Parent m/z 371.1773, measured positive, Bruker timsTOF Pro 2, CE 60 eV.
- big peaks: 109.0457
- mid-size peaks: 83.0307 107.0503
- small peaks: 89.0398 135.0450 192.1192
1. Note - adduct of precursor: [M+H]+
2. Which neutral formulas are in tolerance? C14H23FN8OS (+0.2 ppm), C21H23FN2O3 (+2.0 ppm), C11H21F3N8O3 (+3.1 ppm); 75 CHNOPSFCl formulas within 10 ppm
3. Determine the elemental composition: C21H23FN2O3
4. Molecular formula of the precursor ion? C21H24FN2O3+
5. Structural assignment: O=C(O)c1ccc(CNC(=O)C2CCCN(Cc3cccc(F)c3)C2)cc1
